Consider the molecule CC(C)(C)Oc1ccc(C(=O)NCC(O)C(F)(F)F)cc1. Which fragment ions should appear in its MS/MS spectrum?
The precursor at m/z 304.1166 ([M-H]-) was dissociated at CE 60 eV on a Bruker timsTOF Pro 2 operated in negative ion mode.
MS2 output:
68.9962 / 5 = CF3-
92.0273 / 100 = C6H4O-
120.0216 / 17 = C7H4O2-
148.0408 / 5 = C8H6NO2-
